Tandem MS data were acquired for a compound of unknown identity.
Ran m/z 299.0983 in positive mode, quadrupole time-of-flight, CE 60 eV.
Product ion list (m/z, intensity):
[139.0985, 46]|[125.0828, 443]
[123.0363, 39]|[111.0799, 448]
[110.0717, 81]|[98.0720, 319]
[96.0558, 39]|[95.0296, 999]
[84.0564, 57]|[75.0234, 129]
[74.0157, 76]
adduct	[M+H]+
formula	C12H15FN4O2S
smiles	Cc1nnc(CN(C)S(=O)(=O)c2cccc(F)c2)n1C
